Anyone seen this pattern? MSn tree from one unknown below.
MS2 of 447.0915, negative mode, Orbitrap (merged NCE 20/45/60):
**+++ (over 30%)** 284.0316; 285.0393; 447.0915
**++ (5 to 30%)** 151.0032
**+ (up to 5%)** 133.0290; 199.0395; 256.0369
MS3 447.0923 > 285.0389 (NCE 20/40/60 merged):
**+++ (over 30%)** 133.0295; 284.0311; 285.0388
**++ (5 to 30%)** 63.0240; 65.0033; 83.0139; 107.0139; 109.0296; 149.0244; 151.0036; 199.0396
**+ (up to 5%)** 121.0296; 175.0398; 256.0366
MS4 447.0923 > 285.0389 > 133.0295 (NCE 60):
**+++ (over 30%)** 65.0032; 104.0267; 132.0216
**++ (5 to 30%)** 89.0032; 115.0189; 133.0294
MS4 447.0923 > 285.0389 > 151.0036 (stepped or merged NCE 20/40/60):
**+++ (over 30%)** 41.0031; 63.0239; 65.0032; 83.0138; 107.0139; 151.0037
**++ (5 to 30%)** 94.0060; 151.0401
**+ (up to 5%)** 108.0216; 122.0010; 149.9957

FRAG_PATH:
C21H19O11- -(C6H10O5)-> C15H9O6- -(C7H4O4)-> C8H5O2-
Question: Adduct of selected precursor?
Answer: [M-H]-
Question: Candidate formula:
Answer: C21H20O11
Question: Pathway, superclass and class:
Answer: Shikimates and Phenylpropanoids > Flavonoids > Flavones
Question: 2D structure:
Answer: c1(O)cc(-c2cc(=O)c3c(O)cc(OC4OC(CO)C(O)C(O)C4O)cc3o2)ccc1O
Question: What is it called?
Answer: Cynaroside
